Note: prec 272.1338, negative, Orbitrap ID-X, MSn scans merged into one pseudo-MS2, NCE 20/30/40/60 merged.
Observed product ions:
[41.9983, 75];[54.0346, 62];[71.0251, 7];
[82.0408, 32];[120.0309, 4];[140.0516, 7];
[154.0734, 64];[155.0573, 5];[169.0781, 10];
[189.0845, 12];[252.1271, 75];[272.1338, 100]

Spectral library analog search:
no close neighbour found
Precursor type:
[M-H]-
What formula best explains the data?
C11H17F2N5O
Annotated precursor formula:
C11H16F2N5O-
In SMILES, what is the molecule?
Cn1nncc1CNC(=O)NC1CCC(F)(F)CC1
